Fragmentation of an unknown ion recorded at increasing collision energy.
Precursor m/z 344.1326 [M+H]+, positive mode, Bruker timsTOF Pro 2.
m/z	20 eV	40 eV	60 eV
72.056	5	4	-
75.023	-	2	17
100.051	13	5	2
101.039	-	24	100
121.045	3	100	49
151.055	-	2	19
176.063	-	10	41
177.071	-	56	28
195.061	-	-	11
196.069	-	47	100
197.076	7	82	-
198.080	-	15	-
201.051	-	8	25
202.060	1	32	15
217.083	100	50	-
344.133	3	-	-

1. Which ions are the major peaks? 217.083 C14H11F2+, 197.076 C14H10F+, 195.061 C14H8F+, 121.045 C8H6F+, 101.039 C8H5+, 75.023 C6H3+
2. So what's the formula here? C17H15F2N5O
3. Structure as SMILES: O=C(Cn1cnnn1)NC(Cc1cccc(F)c1)c1cccc(F)c1
